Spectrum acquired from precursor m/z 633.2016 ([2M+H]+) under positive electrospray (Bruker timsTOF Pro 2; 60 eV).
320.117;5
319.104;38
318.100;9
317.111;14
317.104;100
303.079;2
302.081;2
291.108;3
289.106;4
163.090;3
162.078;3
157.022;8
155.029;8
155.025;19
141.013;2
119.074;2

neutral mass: 316.0979
formula: C17H17ClN2O2
fragments: 317.104 C17H18ClN2O2+
groups: lactam, methoxy, aniline nitrogen, benzene ring, aryl chloride
smiles: COc1cc(CNc2ccc3c(c2)CCNC3=O)ccc1Cl
name: 6-{[(4-chloro-3-methoxyphenyl)methyl]amino}-1,2,3,4-tetrahydroisoquinolin-1-one
